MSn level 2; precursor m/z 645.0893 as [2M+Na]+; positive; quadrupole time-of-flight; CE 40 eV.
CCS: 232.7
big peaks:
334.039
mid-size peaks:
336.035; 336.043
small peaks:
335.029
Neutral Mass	311.0495
Formula	C13H14ClN3O2S
